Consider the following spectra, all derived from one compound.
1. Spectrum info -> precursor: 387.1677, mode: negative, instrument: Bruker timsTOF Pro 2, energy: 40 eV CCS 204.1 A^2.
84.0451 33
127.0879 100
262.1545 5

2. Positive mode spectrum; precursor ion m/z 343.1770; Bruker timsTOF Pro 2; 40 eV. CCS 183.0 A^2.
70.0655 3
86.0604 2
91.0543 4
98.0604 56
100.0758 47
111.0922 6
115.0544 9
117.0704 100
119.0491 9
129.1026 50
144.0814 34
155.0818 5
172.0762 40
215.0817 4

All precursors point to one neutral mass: 342.1695 from 387.1677 as [M+HCOO]-; 342.1697 from 343.1770 as [M+H]+.
Which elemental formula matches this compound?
C18H22N4O3
Annotated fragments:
from the [M+H]+ precursor, 172.0762 C11H10NO+; 144.0814 C10H10N+; 129.1026 C6H13N2O+; 100.0758 C5H10NO+; 98.0604 C5H8NO+
Resolved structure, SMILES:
CNC(=O)C1CCN(C(=O)NCc2coc(-c3ccc(C)cc3)n2)C1
